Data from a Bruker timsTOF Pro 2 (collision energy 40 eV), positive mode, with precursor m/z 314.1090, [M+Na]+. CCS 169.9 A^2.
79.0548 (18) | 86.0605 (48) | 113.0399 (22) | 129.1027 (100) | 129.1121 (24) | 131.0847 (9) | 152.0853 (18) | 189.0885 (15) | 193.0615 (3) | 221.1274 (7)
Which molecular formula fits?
C12H16F3N3O2
Peak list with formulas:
129.1027 C6H13N2O+; 86.0605 C4H8NO+
Resolved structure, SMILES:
CCN(C)C(=O)NCCOc1ccc(C(F)(F)F)cn1
Compound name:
3-ethyl-3-methyl-1-(2-{[5-(trifluoromethyl)pyridin-2-yl]oxy}ethyl)urea
